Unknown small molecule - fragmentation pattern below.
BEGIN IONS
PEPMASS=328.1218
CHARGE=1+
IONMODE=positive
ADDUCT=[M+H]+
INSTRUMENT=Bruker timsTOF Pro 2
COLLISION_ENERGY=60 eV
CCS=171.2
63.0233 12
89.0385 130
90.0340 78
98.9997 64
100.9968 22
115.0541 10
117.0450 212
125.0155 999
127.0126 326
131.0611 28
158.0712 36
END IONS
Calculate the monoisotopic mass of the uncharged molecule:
327.1138
Give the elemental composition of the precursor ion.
C18H19ClN3O+
Which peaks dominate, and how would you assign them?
125.0155 C7H6Cl+, 117.0450 C7H5N2+, 89.0385 C7H5+
Assign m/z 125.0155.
C7H6Cl+
m/z 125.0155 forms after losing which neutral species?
C11H13N3O
Marker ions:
125.0155 = chlorobenzyl
Based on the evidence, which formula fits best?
C18H18ClN3O
Calculate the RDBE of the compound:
11
What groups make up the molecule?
amide, nitrile, benzene ring, pyridine, aryl chloride
Structure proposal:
Cc1nc(C(=O)N(C)C(C)Cc2ccc(Cl)cc2)ccc1C#N
